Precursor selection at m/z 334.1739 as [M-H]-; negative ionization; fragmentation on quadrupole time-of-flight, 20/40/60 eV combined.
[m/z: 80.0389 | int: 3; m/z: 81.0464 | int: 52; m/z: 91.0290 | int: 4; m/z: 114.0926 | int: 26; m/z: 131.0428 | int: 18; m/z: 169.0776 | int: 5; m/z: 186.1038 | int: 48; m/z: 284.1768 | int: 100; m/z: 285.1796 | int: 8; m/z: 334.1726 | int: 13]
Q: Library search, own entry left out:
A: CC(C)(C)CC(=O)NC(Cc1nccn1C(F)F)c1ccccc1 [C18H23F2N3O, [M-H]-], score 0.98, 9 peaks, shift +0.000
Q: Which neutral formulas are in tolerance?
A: C18H23F2N3O (+0.8 ppm), C21H22FN3 (+4.2 ppm), C14H30N3O2PS (+4.6 ppm), C13H26FN5O2S (+6.1 ppm), C16H25N5OS (+9.5 ppm); 28 CHNOPSFCl formulas within 10 ppm
Q: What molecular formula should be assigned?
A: C18H23F2N3O
Q: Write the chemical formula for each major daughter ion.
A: 284.1768 C17H22N3O-; 186.1038 C11H12N3-; 114.0926 C6H12NO-
Q: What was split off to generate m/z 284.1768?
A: CF2
Q: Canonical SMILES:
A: CC(C)CCC(=O)NC(Cc1nccn1C(F)F)c1ccccc1
